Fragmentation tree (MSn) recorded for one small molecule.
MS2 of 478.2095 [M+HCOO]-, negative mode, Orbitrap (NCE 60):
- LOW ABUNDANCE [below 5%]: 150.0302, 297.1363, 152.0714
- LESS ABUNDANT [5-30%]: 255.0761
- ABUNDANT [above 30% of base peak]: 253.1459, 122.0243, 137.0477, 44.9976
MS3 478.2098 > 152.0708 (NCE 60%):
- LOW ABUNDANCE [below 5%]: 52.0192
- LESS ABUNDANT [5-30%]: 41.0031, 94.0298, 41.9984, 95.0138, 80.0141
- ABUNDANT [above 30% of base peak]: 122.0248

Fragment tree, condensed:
C25H28N5O5- -(C17H18N4O3)-> C8H10NO2-
Formula	C24H27N5O3
Smiles	COc1ccc(NC(=O)Nc2cccc(-c3ccc(N4CCCCC4)nn3)c2)c(OC)c1
Name	3-(2,4-DIMETHOXYPHENYL)-1-{3-[6-(PIPERIDIN-1-YL)PYRIDAZIN-3-YL]PHENYL}UREA
